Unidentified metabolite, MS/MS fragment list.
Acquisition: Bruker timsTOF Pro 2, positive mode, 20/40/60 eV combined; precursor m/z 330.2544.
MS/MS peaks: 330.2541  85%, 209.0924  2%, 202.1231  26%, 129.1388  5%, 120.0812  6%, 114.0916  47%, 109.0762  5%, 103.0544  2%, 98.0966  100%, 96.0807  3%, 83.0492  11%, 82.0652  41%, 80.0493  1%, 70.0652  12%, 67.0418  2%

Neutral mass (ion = [M+H]+): 330.2544 - 1.0073 = 329.2471 Da.
10 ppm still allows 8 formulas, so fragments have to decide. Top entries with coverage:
C20H31N3O +1.2 ppm, 99%
C17H32FN3O2 -2.2 ppm, 86%
C17H35N3OS -9.0 ppm, 86%
The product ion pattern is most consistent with C20H31N3O (mass error +1.2 ppm, RDBE 7).
Peak-by-peak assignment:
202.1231 C13H16NO+, loss of C7H16N2
114.0916 C6H12NO+, loss of C14H20N2
98.0966 C6H12N+, loss of C14H20N2O
82.0652 C5H8N+, loss of C15H24N2O
70.0652 C4H8N+, loss of C16H24N2O
Matched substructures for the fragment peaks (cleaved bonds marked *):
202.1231 *CC(NC(=O)C1CC1C)c1ccccc1
114.0916 *C(*)NC(=O)C1CC1C
98.0966 *C1CCN(C)CC1
82.0652 *C1CCN(*)CC1
Result: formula C20H31N3O, SMILES CC1CC1C(=O)NC(CN(C)C1CCN(C)CC1)c1ccccc1
